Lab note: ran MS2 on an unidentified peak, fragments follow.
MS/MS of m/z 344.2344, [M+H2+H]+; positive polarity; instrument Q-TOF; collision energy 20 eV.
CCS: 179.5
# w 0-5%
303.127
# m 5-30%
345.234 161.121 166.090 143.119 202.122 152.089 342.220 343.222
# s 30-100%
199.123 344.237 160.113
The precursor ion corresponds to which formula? C20H30N3O2+
The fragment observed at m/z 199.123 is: C13H15N2+
The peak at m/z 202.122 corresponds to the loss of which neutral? C7H14N2O
What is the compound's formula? C20H27N3O2
So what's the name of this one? N-{1-[4-(3,5-dimethyl-1H-pyrazol-1-yl)phenyl]ethyl}-3-(oxolan-2-yl)propanamide
Write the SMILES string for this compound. Cc1cc(C)n(-c2ccc(C(C)NC(=O)CCC3CCCO3)cc2)n1
